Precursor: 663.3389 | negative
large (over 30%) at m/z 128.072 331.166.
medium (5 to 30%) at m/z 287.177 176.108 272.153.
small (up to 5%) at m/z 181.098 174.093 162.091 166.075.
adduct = [2M-H]-
neutral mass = 332.1736
formula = C18H24N2O4
fragments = 331.166 C18H23N2O4-; 287.177 C17H23N2O2-; 181.098 C9H13N2O2-; 176.108 C11H14NO-; 128.072 C6H10NO2-
smiles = CCc1ccccc1C(=O)N(C)CC(=O)N1CCC(C(=O)O)CC1
instrument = Bruker timsTOF Pro 2
collision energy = 60 eV
ccs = 265.2
